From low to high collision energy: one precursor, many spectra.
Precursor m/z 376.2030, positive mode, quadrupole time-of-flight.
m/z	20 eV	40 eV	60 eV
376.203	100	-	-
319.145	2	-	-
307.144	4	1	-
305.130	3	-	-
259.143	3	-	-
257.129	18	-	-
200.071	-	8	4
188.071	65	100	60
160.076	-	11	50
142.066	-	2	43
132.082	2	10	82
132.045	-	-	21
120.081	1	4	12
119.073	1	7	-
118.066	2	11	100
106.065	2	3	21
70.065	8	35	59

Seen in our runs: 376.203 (C23H26N3O2+) tops the low-energy scan, 118.066 (C8H8N+) tops the high-energy scan.
What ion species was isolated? [M+H]+. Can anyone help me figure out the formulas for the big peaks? 257.129 C15H17N2O2+, 188.071 C11H10NO2+, 160.076 C10H10NO+, 142.066 C10H8N+, 132.082 C9H10N+, 132.045 C8H6NO+, 120.081 C8H10N+, 118.066 C8H8N+. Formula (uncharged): C23H25N3O2. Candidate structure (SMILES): O=C(Nc1ccccc1CN1CCc2ccccc21)C1CC(=O)N(C2CC2)C1.
